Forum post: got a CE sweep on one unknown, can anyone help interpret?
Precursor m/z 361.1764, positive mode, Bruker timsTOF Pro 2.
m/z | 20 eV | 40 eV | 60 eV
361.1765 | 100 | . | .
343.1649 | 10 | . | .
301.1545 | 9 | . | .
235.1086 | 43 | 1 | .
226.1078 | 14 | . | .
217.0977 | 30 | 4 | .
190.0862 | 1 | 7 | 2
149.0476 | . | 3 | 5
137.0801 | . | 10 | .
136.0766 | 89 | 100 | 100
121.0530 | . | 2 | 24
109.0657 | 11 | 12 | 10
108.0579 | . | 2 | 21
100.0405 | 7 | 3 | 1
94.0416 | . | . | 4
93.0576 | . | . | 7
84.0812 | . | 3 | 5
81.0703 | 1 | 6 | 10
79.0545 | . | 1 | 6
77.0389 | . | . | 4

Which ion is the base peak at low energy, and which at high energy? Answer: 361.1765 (C19H25N2O5+) and 136.0766 (C8H10NO+), respectively.
ADDUCT: [M+H]+
FRAGMENTS: 235.1086 C12H15N2O3+, 226.1078 C11H16NO4+, 217.0977 C12H13N2O2+, 136.0766 C8H10NO+, 121.0530 C7H7NO+, 109.0657 C7H9O+, 108.0579 C7H8O+, 81.0703 C6H9+
FORMULA: C19H24N2O5
SMILES: c1cc(N2CC(C(=O)NC3(CC(=O)O)CCCC3)CC2=O)ccc1OC
NAME: 2-{1-[1-(4-methoxyphenyl)-5-oxopyrrolidine-3-amido]cyclopentyl}acetic acid
